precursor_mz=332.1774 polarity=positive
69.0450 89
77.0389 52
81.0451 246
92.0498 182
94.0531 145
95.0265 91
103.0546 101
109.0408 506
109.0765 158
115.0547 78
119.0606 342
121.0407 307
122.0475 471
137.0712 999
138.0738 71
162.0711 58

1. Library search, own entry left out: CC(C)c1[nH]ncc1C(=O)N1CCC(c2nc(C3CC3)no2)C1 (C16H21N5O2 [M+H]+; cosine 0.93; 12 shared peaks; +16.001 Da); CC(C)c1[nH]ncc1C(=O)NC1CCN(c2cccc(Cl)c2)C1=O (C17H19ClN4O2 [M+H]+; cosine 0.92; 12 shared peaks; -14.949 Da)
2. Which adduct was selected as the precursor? [M+H]+
3. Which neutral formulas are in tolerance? C18H22FN3O2 (+1.6 ppm), C8H23F2N9OS (-4.0 ppm), C13H22F5N3O (+5.5 ppm); 34 CHNOPSFCl formulas within 10 ppm
4. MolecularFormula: C18H22FN3O2
5. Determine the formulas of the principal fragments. 137.0712 C7H9N2O+, 122.0475 C6H6N2O+, 119.0606 C7H7N2+
6. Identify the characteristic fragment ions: 77.0389 = phenyl
7. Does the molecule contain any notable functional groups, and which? amide, benzene ring, morpholine, pyrazole, aryl fluoride
8. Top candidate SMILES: CC1CN(C(=O)c2cn[nH]c2C(C)C)CC(c2ccc(F)cc2)O1
9. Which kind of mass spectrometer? Bruker timsTOF Pro 2
10. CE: 60 eV
11. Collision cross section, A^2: 183.6
